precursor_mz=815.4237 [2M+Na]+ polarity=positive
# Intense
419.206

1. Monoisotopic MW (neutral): 396.2161
2. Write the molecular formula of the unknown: C22H28N4O3
3. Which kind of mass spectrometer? Bruker timsTOF Pro 2
4. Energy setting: 60 eV
5. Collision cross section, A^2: 285.9
